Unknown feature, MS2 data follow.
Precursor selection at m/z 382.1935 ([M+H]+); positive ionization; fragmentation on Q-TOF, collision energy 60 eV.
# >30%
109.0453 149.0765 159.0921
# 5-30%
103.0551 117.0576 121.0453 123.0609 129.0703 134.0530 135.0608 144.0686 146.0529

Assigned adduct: [M+H]+. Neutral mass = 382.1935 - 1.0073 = 381.1862 Da.
Elemental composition C22H24FN3O2 (+2.5 ppm, RDBE 12), picked from 62 formulas within 10 ppm.
Annotated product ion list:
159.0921 C10H11N2+, loss of C12H14FNO2
149.0765 C10H10F+, loss of C12H15N3O2
146.0529 C10H7F+, loss of C12H18N3O2
144.0686 C9H8N2+, loss of C13H17FNO2
135.0608 C9H8F+, loss of C13H17N3O2
134.0530 C9H7F+, loss of C13H18N3O2
123.0609 C8H8F+, loss of C14H17N3O2
121.0453 C8H6F+, loss of C14H19N3O2
109.0453 C7H6F+, loss of C15H19N3O2; fluorobenzyl
For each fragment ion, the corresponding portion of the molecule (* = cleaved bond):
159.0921 *Cc1nc2cc(C)ccc2n1C
144.0686 *c1nc2cc(C)ccc2n1C
Pretty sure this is N-[(1,5-dimethyl-1H-1,3-benzodiazol-2-yl)methyl]-4-(3-fluorophenyl)oxane-4-carboxamide, C22H24FN3O2, SMILES Cc1ccc2c(c1)nc(CNC(=O)C1(c3cccc(F)c3)CCOCC1)n2C.
Isomers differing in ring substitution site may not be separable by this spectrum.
